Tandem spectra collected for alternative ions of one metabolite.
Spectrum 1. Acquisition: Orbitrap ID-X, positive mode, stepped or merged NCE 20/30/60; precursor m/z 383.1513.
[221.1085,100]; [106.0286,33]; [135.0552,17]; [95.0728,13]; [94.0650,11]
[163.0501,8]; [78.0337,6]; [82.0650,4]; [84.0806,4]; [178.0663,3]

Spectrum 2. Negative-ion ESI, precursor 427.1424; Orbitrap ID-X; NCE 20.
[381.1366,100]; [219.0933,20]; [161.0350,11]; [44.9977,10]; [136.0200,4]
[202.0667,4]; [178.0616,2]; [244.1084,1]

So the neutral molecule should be 382.1440 from 383.1513 as [M+H]+, 382.1442 from 427.1424 as [M+HCOO]-.
Question: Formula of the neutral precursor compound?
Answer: C20H19FN4O3
Question: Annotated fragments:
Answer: from the [M+H]+ precursor, 221.1085 C12H14FN2O+; 163.0501 C8H7N2O2+; 135.0552 C7H7N2O+; 106.0286 C6H4NO+; 94.0650 C6H8N+
Question: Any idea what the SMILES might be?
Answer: O=C(NCC(=O)N1CCC(c2noc3cc(F)ccc23)CC1)c1cccnc1
